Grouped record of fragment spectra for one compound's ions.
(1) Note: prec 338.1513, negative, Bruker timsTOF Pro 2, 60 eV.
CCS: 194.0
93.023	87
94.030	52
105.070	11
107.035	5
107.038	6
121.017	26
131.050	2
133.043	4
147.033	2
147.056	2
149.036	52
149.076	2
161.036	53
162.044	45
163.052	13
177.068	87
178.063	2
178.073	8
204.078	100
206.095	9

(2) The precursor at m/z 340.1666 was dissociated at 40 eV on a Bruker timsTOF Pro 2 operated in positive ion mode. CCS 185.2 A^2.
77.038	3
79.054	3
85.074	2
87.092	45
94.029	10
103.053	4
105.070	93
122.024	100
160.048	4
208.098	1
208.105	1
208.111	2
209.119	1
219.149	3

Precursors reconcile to 339.1586 from 338.1513 as [M-H]-; 339.1593 from 340.1666 as [M+H]+.
Question: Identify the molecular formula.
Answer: C19H21N3O3
Question: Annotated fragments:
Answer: from the [M+H]+ precursor, 122.024 C6H4NO2+; 105.070 C8H9+; 103.053 C8H7+; 94.029 C5H4NO+; 87.092 C4H11N2+
Question: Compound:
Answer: 5-{4-[2-(3-methylphenyl)acetyl]piperazine-1-carbonyl}-1,2-dihydropyridin-2-one
Question: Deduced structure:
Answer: Cc1cccc(CC(=O)N2CCN(C(=O)c3ccc(=O)[nH]c3)CC2)c1
